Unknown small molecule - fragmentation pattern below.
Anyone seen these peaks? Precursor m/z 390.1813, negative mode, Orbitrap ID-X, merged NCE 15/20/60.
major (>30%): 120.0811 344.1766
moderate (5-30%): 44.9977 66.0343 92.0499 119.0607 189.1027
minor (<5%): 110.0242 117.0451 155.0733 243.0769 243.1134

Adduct [M+HCOO]- -> M = 390.1813 - 44.9982 = 345.1831 Da
Within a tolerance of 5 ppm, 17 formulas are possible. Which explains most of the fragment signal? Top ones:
C14H27N5O3S -1.1 ppm, 96%
C15H20FN9 +1.5 ppm, 55%
C12H21F2N9O -1.8 ppm, 99%
C22H23N3O -2.9 ppm, 100%
C14H25ClFN7 -3.8 ppm, 100%
Result: C22H23N3O (-2.9 ppm, RDBE 13). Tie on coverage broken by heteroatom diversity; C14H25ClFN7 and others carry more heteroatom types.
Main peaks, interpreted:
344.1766 C22H22N3O-, loss of formic acid from the adduct (CH2O2)
189.1027 C11H13N2O-, loss of C12H11NO2
120.0811 C8H10N-, loss of C15H14N2O3
119.0607 C7H7N2-, loss of C16H17NO3
92.0499 C6H6N-, loss of C17H18N2O3
66.0343 C4H4N-, loss of C19H20N2O3
Interpreted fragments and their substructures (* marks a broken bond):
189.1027 *CCN(*)C(=O)Nc1ccc(C)c(C)c1
120.0811 *Nc1ccc(C)c(C)c1
119.0607 *C1c2cccn2CCN1*
92.0499 *CCn1cccc1*
The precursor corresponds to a C22H23N3O species with structure Cc1ccc(NC(=O)N2CCn3cccc3C2c2ccccc2)cc1C.
